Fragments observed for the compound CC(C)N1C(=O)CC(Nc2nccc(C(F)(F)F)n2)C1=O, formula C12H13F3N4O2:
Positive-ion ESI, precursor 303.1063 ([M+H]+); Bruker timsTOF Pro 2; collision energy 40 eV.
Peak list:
[70.029] 2, [80.013] 10, [98.024] 32, [129.027] 2, [144.038] 13, [147.018] 7, [163.048] 4, [164.044] 25, [169.045] 6, [170.052] 11, [174.028] 25, [188.044] 4, [190.059] 100, [216.038] 36
